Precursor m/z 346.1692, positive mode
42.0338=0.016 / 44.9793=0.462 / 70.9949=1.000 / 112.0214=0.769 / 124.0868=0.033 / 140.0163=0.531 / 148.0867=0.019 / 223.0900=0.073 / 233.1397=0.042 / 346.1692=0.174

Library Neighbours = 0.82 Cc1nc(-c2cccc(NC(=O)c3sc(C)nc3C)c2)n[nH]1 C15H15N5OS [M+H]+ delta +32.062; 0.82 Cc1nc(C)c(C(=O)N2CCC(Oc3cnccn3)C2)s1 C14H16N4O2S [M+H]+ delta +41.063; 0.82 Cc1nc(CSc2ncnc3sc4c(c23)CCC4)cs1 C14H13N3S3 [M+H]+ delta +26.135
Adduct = [M+H]+
Neutral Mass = 345.1623
Formula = C17H23N5OS
Smiles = Cc1cnc(N(C)C2CCCN(C(=O)c3sc(C)nc3C)C2)nc1
Instrument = Orbitrap ID-X, MSn scans merged into one pseudo-MS2
Collision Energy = NCE 20/40/45/60 merged
